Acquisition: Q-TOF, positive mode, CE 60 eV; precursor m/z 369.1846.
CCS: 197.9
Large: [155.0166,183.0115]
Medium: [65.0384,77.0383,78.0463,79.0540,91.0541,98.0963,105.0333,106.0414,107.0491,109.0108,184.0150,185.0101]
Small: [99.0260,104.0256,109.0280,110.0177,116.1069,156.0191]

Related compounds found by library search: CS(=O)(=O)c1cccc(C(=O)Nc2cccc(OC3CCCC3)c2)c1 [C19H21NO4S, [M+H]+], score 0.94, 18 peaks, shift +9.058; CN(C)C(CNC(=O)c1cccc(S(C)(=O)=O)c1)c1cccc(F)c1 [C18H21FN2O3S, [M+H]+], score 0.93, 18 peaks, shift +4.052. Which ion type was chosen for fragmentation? [M+H]+. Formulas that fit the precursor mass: C18H34ClFS2 (-0.3 ppm), C26H24O2 (-0.8 ppm), C18H28N2O4S (+0.9 ppm); 64 CHNOPSFCl formulas within 10 ppm. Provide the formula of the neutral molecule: C18H28N2O4S. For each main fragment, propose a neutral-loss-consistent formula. 183.0115 C8H7O3S+, 155.0166 C7H7O2S+, 109.0108 C6H5S+, 107.0491 C7H7O+, 106.0414 C7H6O+, 98.0963 C6H12N+, 79.0540 C6H7+, 78.0463 C6H6+. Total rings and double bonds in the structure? 6. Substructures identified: amide, sulfone, tertiary amine, benzene ring, morpholine. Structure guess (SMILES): CC1CN(C(C)(C)CNC(=O)c2cccc(S(C)(=O)=O)c2)CC(C)O1.
